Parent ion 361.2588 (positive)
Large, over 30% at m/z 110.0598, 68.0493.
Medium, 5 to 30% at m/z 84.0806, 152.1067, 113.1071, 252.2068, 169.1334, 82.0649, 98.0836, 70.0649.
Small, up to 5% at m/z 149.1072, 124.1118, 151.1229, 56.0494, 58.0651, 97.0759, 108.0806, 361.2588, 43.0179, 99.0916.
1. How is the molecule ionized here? [M+H]+
2. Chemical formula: C20H32N4O2
3. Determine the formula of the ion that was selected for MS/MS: C20H33N4O2+
4. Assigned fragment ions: 152.1067 C9H14NO+; 113.1071 C6H13N2+; 110.0598 C6H8NO+; 84.0806 C5H10N+; 68.0493 C4H6N+
5. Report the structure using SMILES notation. C1CN(Cc2c(C)noc2C)CCC1OCC#CCN1CCN(C)CC1
6. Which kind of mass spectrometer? Orbitrap ID-X
7. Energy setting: NCE 45
